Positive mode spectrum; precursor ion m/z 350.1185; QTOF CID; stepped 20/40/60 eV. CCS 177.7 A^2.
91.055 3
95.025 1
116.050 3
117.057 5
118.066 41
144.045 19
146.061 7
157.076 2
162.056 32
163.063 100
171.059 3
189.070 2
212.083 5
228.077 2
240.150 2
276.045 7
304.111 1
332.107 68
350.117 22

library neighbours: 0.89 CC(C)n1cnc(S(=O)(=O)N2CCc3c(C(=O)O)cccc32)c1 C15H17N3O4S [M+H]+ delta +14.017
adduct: [M+H]+
candidate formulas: C11H14F3N7O3 (+0.6 ppm), C16H19F4NOS (-3.2 ppm), C16H19N3O4S (+4.6 ppm), C12H23F3NO3PS (+6.8 ppm); 85 CHNOPSFCl formulas within 10 ppm
formula: C16H19N3O4S
smiles: CC(C)Cn1cnc(S(=O)(=O)N2CCc3ccc(C(=O)O)cc32)c1
